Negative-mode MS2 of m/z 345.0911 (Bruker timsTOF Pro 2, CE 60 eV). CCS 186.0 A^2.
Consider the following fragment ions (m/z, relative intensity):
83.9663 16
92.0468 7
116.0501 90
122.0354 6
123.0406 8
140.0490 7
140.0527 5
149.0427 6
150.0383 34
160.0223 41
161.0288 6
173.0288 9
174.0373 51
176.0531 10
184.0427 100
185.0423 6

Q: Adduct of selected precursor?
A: [M-H]-
Q: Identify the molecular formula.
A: C17H18N2O4S
Q: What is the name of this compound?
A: 4-[2-(2-methylphenyl)-1,3-thiazole-4-amido]oxane-4-carboxylic acid
Q: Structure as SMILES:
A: Cc1ccccc1-c1nc(C(=O)NC2(C(=O)O)CCOCC2)cs1
